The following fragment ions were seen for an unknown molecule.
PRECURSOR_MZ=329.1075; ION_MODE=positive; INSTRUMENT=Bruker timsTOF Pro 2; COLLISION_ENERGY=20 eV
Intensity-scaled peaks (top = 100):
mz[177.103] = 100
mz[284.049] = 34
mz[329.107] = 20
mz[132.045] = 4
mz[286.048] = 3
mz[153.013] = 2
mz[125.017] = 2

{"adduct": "[M+H]+", "formula": "C16H16N4O2S", "smiles": "c1ccc(C(=O)N(C)C)cc1NCc1nc(-c2cccs2)no1"}
